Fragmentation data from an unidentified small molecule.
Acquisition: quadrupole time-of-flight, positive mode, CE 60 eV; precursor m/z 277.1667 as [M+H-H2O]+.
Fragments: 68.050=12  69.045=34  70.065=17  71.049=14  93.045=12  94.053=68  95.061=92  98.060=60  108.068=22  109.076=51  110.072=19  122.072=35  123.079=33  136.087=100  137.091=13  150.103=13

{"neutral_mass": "294.1692", "precursor_ion": "C14H21N4O2+", "fragments": "136.087 C7H10N3+; 122.072 C6H8N3+; 109.076 C6H9N2+; 108.068 C6H8N2+; 98.060 C5H8NO+; 95.061 C5H7N2+; 94.053 C5H6N2+; 69.045 C3H5N2+", "diagnostic_ions": "70.065 = pyrrolinium (proline/pyrrolidine immonium)", "formula": "C14H22N4O3", "rdbe": "6", "groups": "amide, methoxy, pyrrolidine, pyrazole", "smiles": "COC1CC(C(N)=O)N(C(=O)c2cnn(C(C)C)c2C)C1"}
